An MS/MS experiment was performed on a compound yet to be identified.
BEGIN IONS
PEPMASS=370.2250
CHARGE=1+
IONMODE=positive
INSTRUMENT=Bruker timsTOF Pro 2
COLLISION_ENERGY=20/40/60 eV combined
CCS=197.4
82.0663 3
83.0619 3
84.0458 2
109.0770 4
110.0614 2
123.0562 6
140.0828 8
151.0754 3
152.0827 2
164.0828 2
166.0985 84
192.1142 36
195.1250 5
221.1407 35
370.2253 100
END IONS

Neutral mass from [M+H]+: 370.2250 - 1.0073 = 369.2177 Da.
Neutral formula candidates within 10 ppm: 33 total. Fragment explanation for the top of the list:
C17H28FN5O3 +0.3 ppm, 100%
C18H32N3O3P -1.1 ppm, 100%
C19H32ClN3O2 -1.6 ppm, 100%
C20H27N5O2 +3.4 ppm, 100%
C17H31N5O2S -5.7 ppm, 100%
Result: C20H27N5O2 (+3.4 ppm, RDBE 10). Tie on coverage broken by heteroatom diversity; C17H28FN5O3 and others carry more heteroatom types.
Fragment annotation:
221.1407 C11H17N4O+, loss of C9H11NO
195.1250 C9H15N4O+, loss of C11H13NO
192.1142 C10H14N3O+, loss of C10H14N2O
166.0985 C8H12N3O+, loss of C12H16N2O
140.0828 C6H10N3O+, loss of C14H18N2O
123.0562 C6H7N2O+, loss of C14H21N3O
109.0770 C6H9N2+, loss of C14H19N3O2
Structural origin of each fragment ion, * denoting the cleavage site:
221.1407 *CN1CCN(c2nc(C)cc(OC)n2)CC1
192.1142 *CCN(CC*)c1nc(C)cc(OC)n1
140.0828 *NC(=O)CN1CCN(*)CC1
123.0562 *c1nc(C)cc(OC)n1
Candidate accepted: CCc1ccccc1NC(=O)CN1CCN(c2nc(C)cc(OC)n2)CC1, C20H27N5O2.
